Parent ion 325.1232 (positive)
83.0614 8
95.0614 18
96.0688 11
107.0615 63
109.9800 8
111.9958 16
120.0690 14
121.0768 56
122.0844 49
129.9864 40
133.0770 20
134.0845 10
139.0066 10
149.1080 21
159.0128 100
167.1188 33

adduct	[M+H]+
neutral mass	324.1153
formula	C15H18ClFN4O
fragments	167.1188 C9H15N2O+, 159.0128 C6H5ClFN2+, 129.9864 C5H2ClFN+, 122.0844 C7H10N2+, 96.0688 C5H8N2+
smiles	Cn1ccnc1C1OCCCC1CNc1ncc(Cl)cc1F
instrument	Bruker timsTOF Pro 2
collision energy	60 eV
ccs	170.3
